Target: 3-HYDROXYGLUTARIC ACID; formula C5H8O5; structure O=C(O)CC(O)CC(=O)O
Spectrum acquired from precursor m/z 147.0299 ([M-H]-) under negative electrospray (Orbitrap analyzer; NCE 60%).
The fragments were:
41.0028	438 <C2HO->
43.0184	999 <C2H3O->
59.0132	427 <C2H3O2->
85.0288	369 <C4H5O2->
